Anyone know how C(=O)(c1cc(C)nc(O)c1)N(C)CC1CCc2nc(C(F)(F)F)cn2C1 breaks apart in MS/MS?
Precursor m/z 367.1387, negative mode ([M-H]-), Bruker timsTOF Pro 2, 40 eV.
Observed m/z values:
major (30-100%) at m/z 367.1389 [C17H18F3N4O2-] / 108.0458 [C6H6NO-] / 258.0859 [C11H11F3N3O-] / 161.0335 [C6H4F3N2-] / 148.0258 [C5H3F3N2-].
moderate (5-30%) at m/z 189.0642 [C8H8F3N2-] / 165.0668 [C8H9N2O2-] / 230.0908 [C10H11F3N3-] / 250.0990 / 187.0490 [C8H6F3N2-] / 256.0715 / 238.0803 [C11H10F2N3O-] / 179.0826 [C9H11N2O2-].
minor (0-5%) at m/z 339.1452 [C16H18F3N4O-] / 307.1205 [C17H15N4O2-] / 279.1259 / 292.0961 / 80.0501 [C5H6N-] / 122.0609 [C7H8NO-] / 177.0660 [C9H9N2O2-].
CCS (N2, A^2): 192.5
